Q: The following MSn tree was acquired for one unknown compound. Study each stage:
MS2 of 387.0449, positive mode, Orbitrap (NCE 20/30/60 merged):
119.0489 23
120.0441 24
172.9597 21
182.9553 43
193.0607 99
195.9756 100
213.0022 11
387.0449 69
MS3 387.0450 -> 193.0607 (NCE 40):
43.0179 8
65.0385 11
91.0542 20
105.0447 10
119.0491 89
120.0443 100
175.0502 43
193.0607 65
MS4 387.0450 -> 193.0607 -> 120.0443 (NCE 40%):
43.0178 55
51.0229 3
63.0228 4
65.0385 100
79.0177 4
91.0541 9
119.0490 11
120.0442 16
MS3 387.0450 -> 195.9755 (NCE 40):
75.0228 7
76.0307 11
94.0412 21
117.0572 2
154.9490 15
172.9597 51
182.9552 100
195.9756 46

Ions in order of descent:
C17H16BrN4O2+ -(C9H9N3O2)-> C8H7BrN+
{"adduct": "[M+H]+", "formula": "C17H15BrN4O2", "smiles": "CC(=NNC(=O)c1cc(-c2ccc(C)o2)[nH]n1)c1ccc(Br)cc1"}
